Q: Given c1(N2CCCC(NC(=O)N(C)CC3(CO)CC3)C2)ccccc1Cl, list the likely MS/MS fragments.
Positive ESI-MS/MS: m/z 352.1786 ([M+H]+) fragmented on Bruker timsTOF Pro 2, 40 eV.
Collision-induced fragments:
138.0112 4 C7H5ClN+
140.0267 2 C7H7ClN+
166.0423 7 C9H9ClN+
194.0740 100 C11H13ClN+
237.0794 27 C12H14ClN2O+
